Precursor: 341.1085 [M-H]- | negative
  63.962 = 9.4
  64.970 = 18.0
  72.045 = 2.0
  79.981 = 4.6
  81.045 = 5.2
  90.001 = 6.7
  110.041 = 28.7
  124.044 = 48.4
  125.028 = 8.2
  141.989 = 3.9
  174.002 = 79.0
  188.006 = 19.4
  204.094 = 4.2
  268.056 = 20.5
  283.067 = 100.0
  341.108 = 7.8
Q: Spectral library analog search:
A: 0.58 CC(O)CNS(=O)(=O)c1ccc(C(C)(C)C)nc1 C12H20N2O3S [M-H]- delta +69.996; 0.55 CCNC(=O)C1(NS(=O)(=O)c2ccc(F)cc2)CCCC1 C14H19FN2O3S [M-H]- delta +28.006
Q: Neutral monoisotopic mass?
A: 342.1162
Q: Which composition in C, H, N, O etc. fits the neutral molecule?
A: C14H19FN4O3S
Q: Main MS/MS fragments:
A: 283.067 C11H12FN4O2S-; 268.056 C11H11FN3O2S-; 124.044 C3H10NO2S-; 110.041 C6H5FN-; 64.970 HO2S-
Q: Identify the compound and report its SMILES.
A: CC(CO)NS(=O)(=O)c1cc(F)ccc1NCc1ccn(C)n1
Q: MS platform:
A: Orbitrap ID-X
Q: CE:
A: NCE 45%
